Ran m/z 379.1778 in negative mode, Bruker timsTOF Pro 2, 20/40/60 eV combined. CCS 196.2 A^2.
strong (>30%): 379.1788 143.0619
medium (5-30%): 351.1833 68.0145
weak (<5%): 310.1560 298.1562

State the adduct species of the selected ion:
[M-H]-
Chemical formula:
C21H24N4O3
Major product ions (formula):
351.1833 C20H23N4O2-, 310.1560 C18H20N3O2-, 298.1562 C17H20N3O2-, 143.0619 C9H7N2-, 68.0145 C3H2NO-
Detected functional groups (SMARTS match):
amide, alcohol, benzene ring, imidazole
Which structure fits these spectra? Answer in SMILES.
O=C(CCc1cnoc1)NC1CC(Cn2ccnc2-c2ccccc2)CC1O
